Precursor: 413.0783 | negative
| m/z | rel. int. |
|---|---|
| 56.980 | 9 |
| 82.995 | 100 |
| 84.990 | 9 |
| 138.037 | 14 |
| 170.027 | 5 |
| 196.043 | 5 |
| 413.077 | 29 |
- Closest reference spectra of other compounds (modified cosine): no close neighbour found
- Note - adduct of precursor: [M-H]-
- Candidate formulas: C15H21ClF6O2S (+0.2 ppm), C18H17F3N2O4S (-1.3 ppm), C11H24ClFN2O9S (-4.7 ppm); 134 CHNOPSFCl formulas within 5 ppm
- Predicted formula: C18H17F3N2O4S
- Which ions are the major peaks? 196.043 C9H10NO2S-
- What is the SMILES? O=C(NCc1ccc(OC(F)(F)F)cc1)C1COCC(=O)N1Cc1cccs1
- Which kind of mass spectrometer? Orbitrap ID-X, MSn scans merged into one pseudo-MS2
- Collision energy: stepped or merged NCE 20/40/45/60
